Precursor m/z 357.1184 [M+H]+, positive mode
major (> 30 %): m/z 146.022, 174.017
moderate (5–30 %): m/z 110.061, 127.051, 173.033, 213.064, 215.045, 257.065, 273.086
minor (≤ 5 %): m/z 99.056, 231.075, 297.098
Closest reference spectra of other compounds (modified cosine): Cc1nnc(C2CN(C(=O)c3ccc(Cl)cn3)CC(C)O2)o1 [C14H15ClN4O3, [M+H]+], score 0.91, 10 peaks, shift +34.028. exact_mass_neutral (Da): 356.1096. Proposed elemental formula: C15H15F3N4O3. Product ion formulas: 273.086 C12H12F3N2O2+; 257.065 C10H8F3N4O+; 213.064 C10H8F3N2+; 174.017 C7H3F3NO+; 173.033 C7H4F3N2+; 146.022 C6H3F3N+; 127.051 C5H7N2O2+; 110.061 C6H8NO+. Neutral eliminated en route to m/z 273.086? C3H4N2O. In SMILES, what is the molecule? Cc1nnc(C2CN(C(=O)c3cccc(C(F)(F)F)n3)CC(C)O2)o1. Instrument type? Bruker timsTOF Pro 2. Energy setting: 40 eV.
